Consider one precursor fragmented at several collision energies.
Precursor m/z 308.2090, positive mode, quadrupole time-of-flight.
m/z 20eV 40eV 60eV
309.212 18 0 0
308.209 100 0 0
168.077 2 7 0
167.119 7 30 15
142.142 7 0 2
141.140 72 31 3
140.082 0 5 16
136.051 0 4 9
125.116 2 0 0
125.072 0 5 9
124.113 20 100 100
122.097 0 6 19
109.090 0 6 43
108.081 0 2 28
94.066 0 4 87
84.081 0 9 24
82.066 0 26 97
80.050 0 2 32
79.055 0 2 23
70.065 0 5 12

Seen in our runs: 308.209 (C15H26N5O2+) tops the low-energy scan, 124.113 (C8H14N+) tops the high-energy scan.
Adduct	[M+H]+
Fragments	167.119 C9H15N2O+, 141.140 C8H17N2+, 140.082 C6H10N3O+, 124.113 C8H14N+, 122.097 C8H12N+, 109.090 C7H11N+, 108.081 C7H10N+, 94.066 C6H8N+
Formula	C15H25N5O2
Smiles	COCCn1cc(NC(=O)NC2CN(C3CC3)CC2C)cn1
